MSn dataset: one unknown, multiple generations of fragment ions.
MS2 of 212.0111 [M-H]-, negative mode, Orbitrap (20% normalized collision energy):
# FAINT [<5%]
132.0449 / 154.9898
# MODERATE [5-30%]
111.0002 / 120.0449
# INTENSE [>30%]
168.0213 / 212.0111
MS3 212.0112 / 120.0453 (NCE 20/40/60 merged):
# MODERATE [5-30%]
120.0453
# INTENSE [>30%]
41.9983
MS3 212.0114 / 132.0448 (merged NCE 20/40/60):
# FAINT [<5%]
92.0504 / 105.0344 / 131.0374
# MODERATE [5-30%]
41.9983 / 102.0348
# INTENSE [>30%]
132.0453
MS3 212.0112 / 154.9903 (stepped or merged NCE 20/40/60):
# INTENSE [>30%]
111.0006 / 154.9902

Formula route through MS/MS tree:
C9H7ClNO3-, minus C2HClO2 gives C7H6NO-
C9H7ClNO3-, minus CHClO2 gives C8H6NO-
C9H7ClNO3-, minus C2H3NO gives C7H4ClO2-
Question: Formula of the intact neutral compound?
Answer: C9H8ClNO3
Question: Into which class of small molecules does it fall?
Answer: Organic acids and derivatives / Carboxylic acids and derivatives
Question: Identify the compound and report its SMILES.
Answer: O=C(O)CNC(=O)c1ccc(Cl)cc1
Question: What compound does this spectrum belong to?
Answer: 2-[(4-chlorophenyl)carbonylamino]acetic acid
